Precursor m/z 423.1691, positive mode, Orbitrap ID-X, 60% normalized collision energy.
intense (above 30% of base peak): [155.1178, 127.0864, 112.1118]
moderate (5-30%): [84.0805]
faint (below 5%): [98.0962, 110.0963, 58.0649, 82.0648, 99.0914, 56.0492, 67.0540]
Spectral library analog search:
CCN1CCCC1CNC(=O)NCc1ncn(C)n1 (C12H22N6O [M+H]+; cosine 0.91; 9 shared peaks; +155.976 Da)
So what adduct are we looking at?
[M+H]+
Proposed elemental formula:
C19H26N4O5S
Key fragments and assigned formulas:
155.1178 C8H15N2O+, 127.0864 C6H11N2O+, 112.1118 C7H14N+, 98.0962 C6H12N+, 84.0805 C5H10N+
Putative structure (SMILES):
CCN1CCCC1CNC(=O)c1nc(CCS(=O)(=O)c2ccc(OC)cc2)no1
Title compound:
N-[(1-ETHYLPYRROLIDIN-2-YL)METHYL]-3-[2-(4-METHOXYBENZENESULFONYL)ETHYL]-1,2,4-OXADIAZOLE-5-CARBOXAMIDE
